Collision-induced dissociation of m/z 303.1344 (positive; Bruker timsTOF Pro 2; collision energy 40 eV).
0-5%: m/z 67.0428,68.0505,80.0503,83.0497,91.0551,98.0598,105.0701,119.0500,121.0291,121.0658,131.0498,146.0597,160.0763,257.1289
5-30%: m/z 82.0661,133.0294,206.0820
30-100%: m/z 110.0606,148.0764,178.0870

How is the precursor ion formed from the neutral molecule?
[M+H]+
Neutral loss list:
CH2O2 (formic acid (or H2O + CO)) to 257.1289
Suggest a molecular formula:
C16H18N2O4
What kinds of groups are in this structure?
carboxylic acid, tertiary amine, benzene ring
Connectivity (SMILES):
c12ccccc1OCCN(Cc1ncc(CC)o1)C2C(=O)O
